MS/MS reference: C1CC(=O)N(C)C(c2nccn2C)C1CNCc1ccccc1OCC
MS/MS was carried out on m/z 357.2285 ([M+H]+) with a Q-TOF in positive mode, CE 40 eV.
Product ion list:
83.061/15;91.054/64;107.049/13;107.086/22;121.076/17;
135.082/100;163.087/61;194.129/7
